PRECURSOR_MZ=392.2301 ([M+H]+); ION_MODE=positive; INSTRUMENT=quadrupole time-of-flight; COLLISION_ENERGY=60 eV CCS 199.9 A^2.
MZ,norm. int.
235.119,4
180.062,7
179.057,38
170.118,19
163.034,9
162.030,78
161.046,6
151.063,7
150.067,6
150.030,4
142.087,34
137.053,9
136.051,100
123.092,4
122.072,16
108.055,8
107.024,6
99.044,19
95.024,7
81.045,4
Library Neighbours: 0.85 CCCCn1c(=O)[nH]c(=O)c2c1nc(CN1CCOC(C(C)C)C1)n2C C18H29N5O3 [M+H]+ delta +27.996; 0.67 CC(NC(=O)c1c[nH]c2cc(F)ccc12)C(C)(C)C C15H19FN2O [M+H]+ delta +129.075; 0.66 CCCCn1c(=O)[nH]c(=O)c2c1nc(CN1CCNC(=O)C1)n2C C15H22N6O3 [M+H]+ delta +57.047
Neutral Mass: 391.2220
Formula: C19H29N5O4
Smiles: CCCCn1c(=O)[nH]c(=O)c2c1nc(CN1CCC(C(=O)OCC)CC1)n2C
